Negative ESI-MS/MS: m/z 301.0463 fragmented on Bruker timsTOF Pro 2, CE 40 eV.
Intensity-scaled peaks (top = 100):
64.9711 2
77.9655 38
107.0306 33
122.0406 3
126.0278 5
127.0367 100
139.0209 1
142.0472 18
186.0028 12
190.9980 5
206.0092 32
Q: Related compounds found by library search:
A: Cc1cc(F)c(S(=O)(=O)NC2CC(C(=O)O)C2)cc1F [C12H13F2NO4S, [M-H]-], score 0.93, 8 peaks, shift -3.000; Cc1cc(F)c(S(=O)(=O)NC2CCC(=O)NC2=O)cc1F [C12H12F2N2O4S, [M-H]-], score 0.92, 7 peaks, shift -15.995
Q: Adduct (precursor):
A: [M-H]-
Q: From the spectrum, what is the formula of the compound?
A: C12H12F2N2O3S
Q: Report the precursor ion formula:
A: C12H11F2N2O3S-
Q: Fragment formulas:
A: 127.0367 C7H5F2-; 107.0306 C7H4F-; 77.9655 NO2S-
Q: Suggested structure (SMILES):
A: c1(CNS(=O)(=O)c2cc(F)c(C)cc2F)cc(C)no1
Q: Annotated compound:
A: 2,5-difluoro-4-methyl-N-[(3-methyl-1,2-oxazol-5-yl)methyl]benzene-1-sulfonamide
